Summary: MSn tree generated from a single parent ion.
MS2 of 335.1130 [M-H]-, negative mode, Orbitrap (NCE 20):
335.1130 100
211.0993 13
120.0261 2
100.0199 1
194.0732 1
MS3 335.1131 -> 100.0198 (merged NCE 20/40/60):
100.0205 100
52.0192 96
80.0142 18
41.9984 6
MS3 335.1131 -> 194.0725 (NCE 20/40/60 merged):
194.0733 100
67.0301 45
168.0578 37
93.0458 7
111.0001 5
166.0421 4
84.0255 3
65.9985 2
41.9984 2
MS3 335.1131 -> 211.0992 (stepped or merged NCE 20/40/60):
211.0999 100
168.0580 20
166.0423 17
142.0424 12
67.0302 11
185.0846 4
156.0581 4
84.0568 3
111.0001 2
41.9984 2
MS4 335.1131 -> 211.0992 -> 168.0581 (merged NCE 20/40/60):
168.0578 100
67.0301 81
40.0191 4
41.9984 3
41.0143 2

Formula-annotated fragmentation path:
C13H15F4N4O2- -(CH4F4O2)-> C12H11N4-
Formula: C13H16F4N4O2
Smiles: c1(N2CCN(C(=O)CCC(F)(F)F)CC2)nc(C)c(F)c(=O)[nH]1
Name: 5-fluoro-6-methyl-2-[4-(4,4,4-trifluorobutanoyl)piperazin-1-yl]-3,4-dihydropyrimidin-4-one
